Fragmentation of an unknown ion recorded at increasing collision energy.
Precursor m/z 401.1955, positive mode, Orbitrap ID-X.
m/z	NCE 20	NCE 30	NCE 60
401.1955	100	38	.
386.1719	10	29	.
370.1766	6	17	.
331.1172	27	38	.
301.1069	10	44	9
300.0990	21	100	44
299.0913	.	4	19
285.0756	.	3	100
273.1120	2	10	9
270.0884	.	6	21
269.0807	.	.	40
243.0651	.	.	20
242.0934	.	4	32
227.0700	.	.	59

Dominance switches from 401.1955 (C23H29O6+) to 285.0756 (C16H13O5+) across the collision energy range.
adduct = [M+H]+
formula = C23H28O6
np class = Shikimates and Phenylpropanoids; Lignans; Dibenzocyclooctadienes lignans
name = Schisandrin B
smiles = C1c2cc3c(c(OC)c2-c2c(cc(OC)c(OC)c2OC)CC(C)C1C)OCO3
